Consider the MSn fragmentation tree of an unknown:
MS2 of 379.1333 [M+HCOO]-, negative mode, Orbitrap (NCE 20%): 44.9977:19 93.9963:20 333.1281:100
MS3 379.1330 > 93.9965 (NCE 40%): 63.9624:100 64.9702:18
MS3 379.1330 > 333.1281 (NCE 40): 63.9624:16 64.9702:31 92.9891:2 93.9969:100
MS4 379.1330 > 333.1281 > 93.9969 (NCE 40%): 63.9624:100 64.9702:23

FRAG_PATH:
C18H23N2O5S- -(C17H19NO3)-> CH4NO2S-
C18H23N2O5S- -(CH2O2)-> C17H21N2O3S- -(C16H17NO)-> CH4NO2S-
Question: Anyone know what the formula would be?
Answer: C17H22N2O3S
Question: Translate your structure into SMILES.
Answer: CNS(=O)(=O)C1CCN(C(=O)c2ccc3c(c2)CCC=C3)CC1
